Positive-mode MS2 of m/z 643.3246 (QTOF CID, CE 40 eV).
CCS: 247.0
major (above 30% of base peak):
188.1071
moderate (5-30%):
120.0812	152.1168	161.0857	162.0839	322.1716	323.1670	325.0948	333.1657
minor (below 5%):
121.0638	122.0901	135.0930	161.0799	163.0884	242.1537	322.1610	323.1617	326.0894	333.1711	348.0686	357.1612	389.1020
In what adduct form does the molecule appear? [2M+H]+. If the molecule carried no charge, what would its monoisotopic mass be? 321.1590. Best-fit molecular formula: C18H19N5O. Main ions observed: 188.1071 C12H14NO+; 161.0857 C10H11NO+; 120.0812 C8H10N+. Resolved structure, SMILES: Cc1cc(C#N)nc(NC(C)c2ccc(NC(=O)C3CC3)cc2)n1.
